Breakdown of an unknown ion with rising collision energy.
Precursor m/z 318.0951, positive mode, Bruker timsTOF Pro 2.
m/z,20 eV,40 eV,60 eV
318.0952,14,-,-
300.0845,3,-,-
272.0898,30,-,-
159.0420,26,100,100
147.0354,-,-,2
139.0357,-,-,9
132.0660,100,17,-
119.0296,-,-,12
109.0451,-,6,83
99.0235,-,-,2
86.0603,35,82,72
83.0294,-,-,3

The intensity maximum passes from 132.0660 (C5H10NO3+) at low energy to 159.0420 (C8H6F3+) at high energy.
1. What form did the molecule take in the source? [M+H]+
2. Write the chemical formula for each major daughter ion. 272.0898 C13H13F3NO2+; 159.0420 C8H6F3+; 132.0660 C5H10NO3+; 119.0296 C8H4F+; 109.0451 C7H6F+; 86.0603 C4H8NO+
3. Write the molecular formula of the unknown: C14H14F3NO4
4. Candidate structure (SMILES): O=C(O)C1COCCN1C(=O)Cc1ccc(C(F)(F)F)cc1
